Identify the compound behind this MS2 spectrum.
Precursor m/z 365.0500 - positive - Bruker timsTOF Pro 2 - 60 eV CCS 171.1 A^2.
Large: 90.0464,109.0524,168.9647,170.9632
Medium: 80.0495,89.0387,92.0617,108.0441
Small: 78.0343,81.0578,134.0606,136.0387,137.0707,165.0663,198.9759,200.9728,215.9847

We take [M+H]+, so the intact neutral weighs 365.0500 - 1.0073 = 364.0427 Da.
Allowing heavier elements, C16H17BrN2O3 fits at +1.3 ppm (RDBE 9).
Reading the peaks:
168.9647 C7H6Br+, loss of C9H12N2O3
109.0524 C6H7NO+, loss of C10H11BrNO2
90.0464 C7H6+, loss of C9H12BrN2O3
89.0387 C7H5+, loss of C9H13BrN2O3
80.0495 C5H6N+, loss of C11H12BrNO3
Proposed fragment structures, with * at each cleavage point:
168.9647 *Cc1cc(Br)ccc1*
109.0524 *c1ccn(C)c(=O)c1
These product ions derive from COc1ccc(Br)cc1CN(C)C(=O)c1ccn(C)c(=O)c1, molecular formula C16H17BrN2O3.
